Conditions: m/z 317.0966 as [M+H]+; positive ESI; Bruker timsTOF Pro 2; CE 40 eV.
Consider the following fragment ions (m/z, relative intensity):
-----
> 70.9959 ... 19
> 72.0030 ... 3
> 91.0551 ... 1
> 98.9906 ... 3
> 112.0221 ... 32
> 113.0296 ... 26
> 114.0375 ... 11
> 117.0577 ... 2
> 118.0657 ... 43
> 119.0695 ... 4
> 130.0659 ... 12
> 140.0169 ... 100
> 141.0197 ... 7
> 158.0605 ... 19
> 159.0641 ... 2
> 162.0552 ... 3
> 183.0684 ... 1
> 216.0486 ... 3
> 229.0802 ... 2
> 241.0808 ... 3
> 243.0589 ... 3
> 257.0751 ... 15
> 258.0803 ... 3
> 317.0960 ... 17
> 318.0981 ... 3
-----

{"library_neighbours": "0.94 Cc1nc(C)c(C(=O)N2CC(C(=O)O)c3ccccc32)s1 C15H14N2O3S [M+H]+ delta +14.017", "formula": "C16H16N2O3S", "precursor_ion": "C16H17N2O3S+", "fragments": "158.0605 C10H8NO+; 140.0169 C6H6NOS+; 118.0657 C8H8N+; 113.0296 C5H7NS+; 112.0221 C5H6NS+", "rdbe": "10", "smiles": "Cc1nc(C)c(C(=O)N2CC(CC(=O)O)c3ccccc32)s1"}
